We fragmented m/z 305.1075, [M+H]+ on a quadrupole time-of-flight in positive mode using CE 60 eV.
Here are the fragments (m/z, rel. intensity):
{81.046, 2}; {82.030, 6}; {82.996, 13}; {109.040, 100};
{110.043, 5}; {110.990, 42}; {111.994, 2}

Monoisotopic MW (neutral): 304.0994
Fragment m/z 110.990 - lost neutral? C9H14N4O
Determine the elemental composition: C14H16N4O2S
What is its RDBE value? 9
Resolved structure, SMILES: C(=O)(c1ccsc1)N1CCN(C(=O)c2cnn(C)c2)CC1
